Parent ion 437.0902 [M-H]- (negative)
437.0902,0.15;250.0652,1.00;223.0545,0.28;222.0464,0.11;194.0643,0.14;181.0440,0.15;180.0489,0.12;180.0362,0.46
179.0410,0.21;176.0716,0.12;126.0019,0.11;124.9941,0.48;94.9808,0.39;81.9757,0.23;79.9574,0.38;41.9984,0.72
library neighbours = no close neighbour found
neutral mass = 438.0973
formula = C19H17F3N4O3S
fragments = 250.0652 C11H12N3O2S-; 180.0362 C8H8N2OS-; 81.9757 C3NS-; 79.9574 O3S-; 41.9984 CNO-
smiles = O=C(Cn1ncc2c(c1=O)N(CC1CC1)C(=O)CS2)Nc1ccccc1C(F)(F)F
instrument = Orbitrap ID-X, MSn scans merged into one pseudo-MS2
collision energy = stepped or merged NCE 20/30/40/60
